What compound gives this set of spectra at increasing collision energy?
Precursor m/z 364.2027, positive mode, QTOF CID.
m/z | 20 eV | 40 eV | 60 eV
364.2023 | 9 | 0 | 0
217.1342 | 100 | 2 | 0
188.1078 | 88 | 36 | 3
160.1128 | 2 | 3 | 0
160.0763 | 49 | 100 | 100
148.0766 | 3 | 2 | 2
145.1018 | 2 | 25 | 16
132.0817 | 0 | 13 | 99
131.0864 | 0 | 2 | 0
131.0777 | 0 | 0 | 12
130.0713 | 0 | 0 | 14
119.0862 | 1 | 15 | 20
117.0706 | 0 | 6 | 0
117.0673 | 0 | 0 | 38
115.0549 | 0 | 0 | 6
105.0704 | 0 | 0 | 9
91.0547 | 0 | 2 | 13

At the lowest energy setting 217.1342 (C13H17N2O+) is the base peak; at the highest, 160.0763 (C10H10NO+) is.
Ion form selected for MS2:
[M+H]+
Write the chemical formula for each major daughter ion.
217.1342 C13H17N2O+; 188.1078 C12H14NO+; 160.0763 C10H10NO+; 145.1018 C11H13+; 132.0817 C9H10N+; 119.0862 C9H11+; 91.0547 C7H7+
Empirical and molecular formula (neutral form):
C22H25N3O2
Proposed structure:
CN1C(=O)Cc2cc(CNC(=O)N3CCCc4ccccc4CC3)ccc21
